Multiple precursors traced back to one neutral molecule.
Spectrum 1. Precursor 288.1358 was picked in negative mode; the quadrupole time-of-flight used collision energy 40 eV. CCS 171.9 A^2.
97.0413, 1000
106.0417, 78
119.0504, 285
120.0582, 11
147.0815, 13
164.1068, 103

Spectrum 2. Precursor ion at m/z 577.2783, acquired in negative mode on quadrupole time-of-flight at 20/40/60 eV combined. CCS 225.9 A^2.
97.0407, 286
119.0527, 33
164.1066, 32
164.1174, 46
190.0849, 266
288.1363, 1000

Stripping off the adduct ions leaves 289.1431 from 288.1358 as [M-H]-; 289.1428 from 577.2783 as [2M-H]-.
- Predicted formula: C15H19N3O3
- Major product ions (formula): from the [M-H]- precursor, 164.1068 C10H14NO-, 119.0504 C8H7O-, 106.0417 C5H4N3-, 97.0413 C4H5N2O-
- Deduced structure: Cc1cc(NC(=O)NC(C)CCc2ccc(O)cc2)on1
